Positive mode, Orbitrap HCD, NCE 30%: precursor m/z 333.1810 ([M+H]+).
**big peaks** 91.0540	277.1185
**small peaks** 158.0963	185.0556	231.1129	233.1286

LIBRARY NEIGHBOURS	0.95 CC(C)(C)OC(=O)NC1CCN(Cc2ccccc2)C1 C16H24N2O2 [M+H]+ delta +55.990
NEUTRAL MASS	332.1736
CANDIDATE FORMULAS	C18H24N2O4 (+0.4 ppm), C15H28ClF3O2 (+2.2 ppm), C13H25ClN6O2 (+2.9 ppm); 19 CHNOPSFCl formulas within 5 ppm
FORMULA	C18H24N2O4
FRAGMENTS	277.1185 C14H17N2O4+, 233.1286 C13H17N2O2+, 231.1129 C13H15N2O2+, 91.0540 C7H7+
DIAGNOSTIC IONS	91.0540 = benzyl/tropylium
SMILES	O(C(=O)N1CC2CC1C(C(=O)O)N2Cc1ccccc1)C(C)(C)C
